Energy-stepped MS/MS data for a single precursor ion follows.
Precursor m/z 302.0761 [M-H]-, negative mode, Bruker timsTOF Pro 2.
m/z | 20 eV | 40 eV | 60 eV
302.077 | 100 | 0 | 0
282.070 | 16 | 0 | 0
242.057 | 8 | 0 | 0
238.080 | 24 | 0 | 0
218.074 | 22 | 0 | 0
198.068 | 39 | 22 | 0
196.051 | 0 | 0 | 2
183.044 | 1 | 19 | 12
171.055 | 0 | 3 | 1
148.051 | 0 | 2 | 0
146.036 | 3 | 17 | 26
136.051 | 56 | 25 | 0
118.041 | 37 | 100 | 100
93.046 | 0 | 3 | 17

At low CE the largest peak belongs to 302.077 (C12H11F3N3O3-); by high CE, 118.041 (C6H4N3-) is largest.
Fragmentation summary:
282.070 C12H10F2N3O3-, 238.080 C11H10F2N3O-, 218.074 C11H9FN3O-, 146.036 C7H4N3O-, 136.051 C6H6N3O-, 118.041 C6H4N3-, 93.046 C5H5N2-
Molecular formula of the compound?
C12H12F3N3O3
SMILES:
Nc1ccncc1C(=O)N1CC(C(=O)O)C(C(F)(F)F)C1
